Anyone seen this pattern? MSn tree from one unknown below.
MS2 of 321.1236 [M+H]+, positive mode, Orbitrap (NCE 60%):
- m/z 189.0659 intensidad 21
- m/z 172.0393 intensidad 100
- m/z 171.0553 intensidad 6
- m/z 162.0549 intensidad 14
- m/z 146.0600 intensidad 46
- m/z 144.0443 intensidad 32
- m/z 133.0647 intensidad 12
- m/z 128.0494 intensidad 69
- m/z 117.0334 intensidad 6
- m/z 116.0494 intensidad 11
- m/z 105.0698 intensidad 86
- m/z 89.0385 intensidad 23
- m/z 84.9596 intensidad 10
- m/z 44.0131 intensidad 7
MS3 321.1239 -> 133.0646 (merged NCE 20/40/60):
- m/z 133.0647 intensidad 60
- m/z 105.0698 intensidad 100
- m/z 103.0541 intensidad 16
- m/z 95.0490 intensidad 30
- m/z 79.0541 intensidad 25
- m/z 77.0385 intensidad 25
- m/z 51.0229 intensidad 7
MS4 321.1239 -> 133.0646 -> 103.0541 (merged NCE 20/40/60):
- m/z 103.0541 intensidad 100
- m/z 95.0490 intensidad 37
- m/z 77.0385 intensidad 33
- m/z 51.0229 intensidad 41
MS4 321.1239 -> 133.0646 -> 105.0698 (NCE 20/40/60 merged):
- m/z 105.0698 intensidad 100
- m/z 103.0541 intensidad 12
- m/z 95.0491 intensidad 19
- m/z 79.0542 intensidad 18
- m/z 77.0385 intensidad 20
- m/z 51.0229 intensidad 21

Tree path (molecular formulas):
C19H17N2O3+ -(C10H8N2O2)-> C9H9O+ -(CH2O)-> C8H7+
C19H17N2O3+ -(C10H8N2O2)-> C9H9O+ -(CO)-> C8H9+
{"formula": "C19H16N2O3", "smiles": "C1(NC(=O)c2c[nH]c(=O)c3ccccc23)c2ccccc2OC1C"}
